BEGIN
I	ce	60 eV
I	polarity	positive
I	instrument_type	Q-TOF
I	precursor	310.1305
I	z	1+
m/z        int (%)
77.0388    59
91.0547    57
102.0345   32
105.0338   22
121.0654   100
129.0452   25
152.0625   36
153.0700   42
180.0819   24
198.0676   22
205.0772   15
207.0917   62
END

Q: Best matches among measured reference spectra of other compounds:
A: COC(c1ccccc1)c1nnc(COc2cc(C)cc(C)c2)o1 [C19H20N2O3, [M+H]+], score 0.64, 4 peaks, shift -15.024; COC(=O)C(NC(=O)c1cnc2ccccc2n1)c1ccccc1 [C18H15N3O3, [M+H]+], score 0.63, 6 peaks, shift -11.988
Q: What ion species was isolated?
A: [M+H]+
Q: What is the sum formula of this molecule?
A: C16H15N5O2
Q: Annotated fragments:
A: 121.0654 C8H9O+, 91.0547 C7H7+, 77.0388 C6H5+
Q: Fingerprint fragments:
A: 91.0547 = benzyl/tropylium; 77.0388 = phenyl
Q: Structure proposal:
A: c1(NC(=O)C(OC)c2ccccc2)ccc(-c2nnn[nH]2)cc1
Q: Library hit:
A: 2-methoxy-2-phenyl-N-[4-(1H-1,2,3,4-tetrazol-5-yl)phenyl]acetamide
